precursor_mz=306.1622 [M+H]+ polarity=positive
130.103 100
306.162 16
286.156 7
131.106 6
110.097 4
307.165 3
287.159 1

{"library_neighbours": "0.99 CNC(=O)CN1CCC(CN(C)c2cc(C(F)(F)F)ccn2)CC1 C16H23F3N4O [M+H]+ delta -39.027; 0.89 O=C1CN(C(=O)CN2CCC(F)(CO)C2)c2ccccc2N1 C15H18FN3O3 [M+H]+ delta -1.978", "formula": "C16H20FN3O2", "smiles": "CC(C(=O)N1CC(=O)Nc2ccccc21)N1CCC(C)(F)C1", "instrument": "Bruker timsTOF Pro 2", "collision_energy": "20 eV", "ccs": "171.0"}
